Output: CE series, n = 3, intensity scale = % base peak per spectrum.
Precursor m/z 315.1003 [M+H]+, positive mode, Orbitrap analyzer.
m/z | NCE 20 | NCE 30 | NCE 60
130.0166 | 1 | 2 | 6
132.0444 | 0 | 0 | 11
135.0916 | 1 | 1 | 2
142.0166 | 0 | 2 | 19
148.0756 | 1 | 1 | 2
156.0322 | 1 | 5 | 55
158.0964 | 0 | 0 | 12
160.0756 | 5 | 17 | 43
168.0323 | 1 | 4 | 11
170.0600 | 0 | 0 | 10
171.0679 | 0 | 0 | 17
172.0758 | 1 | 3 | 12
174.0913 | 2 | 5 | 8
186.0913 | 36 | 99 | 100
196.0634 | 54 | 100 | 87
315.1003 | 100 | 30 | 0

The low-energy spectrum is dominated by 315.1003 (C16H16ClN4O+), the high-energy spectrum by 186.0913 (C12H12NO+).
{"fragments": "196.0634 C9H11ClN3+; 186.0913 C12H12NO+; 172.0758 C11H10NO+; 170.0600 C11H8NO+; 168.0323 C7H7ClN3+; 160.0756 C10H10NO+; 158.0964 C11H12N+; 156.0322 C6H7ClN3+", "formula": "C16H15ClN4O", "smiles": "Clc1cnc(N2CCCC(c3nc4ccccc4o3)C2)nc1"}
